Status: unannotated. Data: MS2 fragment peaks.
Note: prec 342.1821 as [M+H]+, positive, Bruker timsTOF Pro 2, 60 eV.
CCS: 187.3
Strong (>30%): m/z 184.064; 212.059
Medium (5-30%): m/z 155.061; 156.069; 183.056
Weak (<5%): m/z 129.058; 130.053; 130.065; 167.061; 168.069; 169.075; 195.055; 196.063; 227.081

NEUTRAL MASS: 341.1739
PRECURSOR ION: C19H24N3O3+
FRAGMENTS: 212.059 C12H8N2O2+, 184.064 C11H8N2O+, 183.056 C11H7N2O+, 156.069 C10H8N2+, 155.061 C10H7N2+, 130.053 C8H6N2+
FORMULA: C19H23N3O3
RDBE: 10
GROUPS: amide; methoxy; aniline nitrogen; benzene ring; pyridine
NAME: 2-[(2-methoxyphenyl)amino]-N-[1-(oxolan-2-yl)ethyl]pyridine-3-carboxamide
SMILES: COc1ccccc1Nc1ncccc1C(=O)NC(C)C1CCCO1
